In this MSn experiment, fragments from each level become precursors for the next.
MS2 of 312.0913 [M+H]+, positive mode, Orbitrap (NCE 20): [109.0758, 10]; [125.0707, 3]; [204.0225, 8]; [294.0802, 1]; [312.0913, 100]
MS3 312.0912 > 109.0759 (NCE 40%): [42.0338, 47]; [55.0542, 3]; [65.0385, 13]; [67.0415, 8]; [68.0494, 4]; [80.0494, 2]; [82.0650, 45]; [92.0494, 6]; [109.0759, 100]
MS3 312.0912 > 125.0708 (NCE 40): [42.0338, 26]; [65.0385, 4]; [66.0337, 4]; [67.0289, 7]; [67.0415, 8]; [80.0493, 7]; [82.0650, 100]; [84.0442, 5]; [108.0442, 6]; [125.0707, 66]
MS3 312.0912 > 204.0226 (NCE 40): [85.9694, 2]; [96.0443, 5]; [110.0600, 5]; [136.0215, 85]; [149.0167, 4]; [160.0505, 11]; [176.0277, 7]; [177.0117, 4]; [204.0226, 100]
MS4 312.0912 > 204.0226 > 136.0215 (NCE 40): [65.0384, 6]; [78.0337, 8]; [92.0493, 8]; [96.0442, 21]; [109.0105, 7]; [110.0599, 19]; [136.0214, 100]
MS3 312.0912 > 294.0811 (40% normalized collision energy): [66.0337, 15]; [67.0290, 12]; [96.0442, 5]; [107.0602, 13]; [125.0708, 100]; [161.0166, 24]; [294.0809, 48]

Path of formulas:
C15H14N5OS+ -(C9H5N3OS)-> C6H9N2+
C15H14N5OS+ -(C6H8N2)-> C9H6N3OS+
C15H14N5OS+ -(H2O)-> C15H12N5S+
{"formula": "C15H13N5OS", "smiles": "Cc1cc(C)nc(C(=O)Nc2nc(-c3ccccn3)cs2)n1"}
